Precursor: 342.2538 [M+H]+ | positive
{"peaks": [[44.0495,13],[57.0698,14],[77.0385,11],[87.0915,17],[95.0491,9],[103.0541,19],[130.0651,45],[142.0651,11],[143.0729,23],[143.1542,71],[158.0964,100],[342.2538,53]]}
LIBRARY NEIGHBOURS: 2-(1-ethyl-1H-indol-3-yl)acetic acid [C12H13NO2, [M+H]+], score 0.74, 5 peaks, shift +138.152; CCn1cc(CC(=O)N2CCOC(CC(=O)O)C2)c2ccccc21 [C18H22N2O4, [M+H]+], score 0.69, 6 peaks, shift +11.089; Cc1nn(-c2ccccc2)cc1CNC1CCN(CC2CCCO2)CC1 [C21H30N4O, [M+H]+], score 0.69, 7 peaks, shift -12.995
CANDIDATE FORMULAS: C21H31N3O (-0.6 ppm), C11H29F2N9O (+0.6 ppm), C13H33ClFN7 (-1.4 ppm), C16H31F4N3 (+3.3 ppm), C14H28FN9 (+4.0 ppm); 6 CHNOPSFCl formulas within 5 ppm
FORMULA: C21H31N3O
PRECURSOR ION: C21H32N3O+
FRAGMENTS: 158.0964 C11H12N+; 143.1542 C8H19N2+; 130.0651 C9H8N+
RDBE: 8
SMILES: C1CN(C(=O)CCc2ccc3ccn(CC)c3c2)CCN1CC(C)C
NAME: 3-(1-ETHYL-1H-INDOL-6-YL)-1-[4-(2-METHYLPROPYL)PIPERAZIN-1-YL]PROPAN-1-ONE
INSTRUMENT: Orbitrap ID-X, MSn scans merged into one pseudo-MS2
COLLISION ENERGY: NCE 20/40/45/60 merged
